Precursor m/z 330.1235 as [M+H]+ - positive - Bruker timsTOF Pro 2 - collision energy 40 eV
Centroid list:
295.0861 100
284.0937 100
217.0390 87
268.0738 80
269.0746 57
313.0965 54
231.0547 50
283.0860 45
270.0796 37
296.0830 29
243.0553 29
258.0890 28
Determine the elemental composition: C15H15F4N3O
Please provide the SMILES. N#Cc1cc(F)c(C(F)(F)F)cc1N1CCCC(CC(N)=O)C1
